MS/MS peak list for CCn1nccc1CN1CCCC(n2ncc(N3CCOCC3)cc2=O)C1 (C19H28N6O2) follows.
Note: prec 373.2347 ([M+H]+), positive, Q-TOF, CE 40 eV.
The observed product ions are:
m/z: 109.076 | height: 100 | annotation: C6H9N2+
m/z: 192.150 | height: 28 | annotation: C11H18N3+
m/z: 81.045 | height: 14 | annotation: C4H5N2+
m/z: 182.093 | height: 4 | annotation: C8H12N3O2+
CCS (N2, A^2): 194.7
